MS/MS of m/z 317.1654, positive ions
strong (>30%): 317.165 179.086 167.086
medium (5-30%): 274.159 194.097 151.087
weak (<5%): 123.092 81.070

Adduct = [M+H]+
Formula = C21H20N2O
Rdbe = 13
Smiles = N#CC1(C(=O)N2Cc3ccccc3-c3ccccc3C2)CCCC1
Instrument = Bruker timsTOF Pro 2
Collision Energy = 20 eV
Ccs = 176.5
